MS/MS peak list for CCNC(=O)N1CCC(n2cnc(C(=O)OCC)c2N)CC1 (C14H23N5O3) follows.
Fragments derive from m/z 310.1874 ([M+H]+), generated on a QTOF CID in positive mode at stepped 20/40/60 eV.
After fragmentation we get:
264.1460;100%
84.0808;27%
310.1877;23%
155.1184;18%
110.0353;4%
193.1090;4%
168.0771;3%
110.0603;3%
CCS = 177.1
